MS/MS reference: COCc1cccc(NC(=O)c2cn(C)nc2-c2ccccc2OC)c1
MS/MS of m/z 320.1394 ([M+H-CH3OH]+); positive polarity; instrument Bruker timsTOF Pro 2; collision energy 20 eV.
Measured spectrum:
mass/charge	120.0809	132.0447	146.0606	187.0869	201.0659	201.1028	215.0814	288.1145	292.1427	305.1164	320.1400
I	0.21	0.24	0.03	0.55	0.02	0.03	0.05	0.06	0.02	0.16	1.00
ann	C8H10N+	C8H6NO+	C9H8NO+	C11H11N2O+	C11H9N2O2+	-	C12H11N2O2+	C18H14N3O+	C18H18N3O+	C18H15N3O2+	C19H18N3O2+
Collision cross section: 174.1
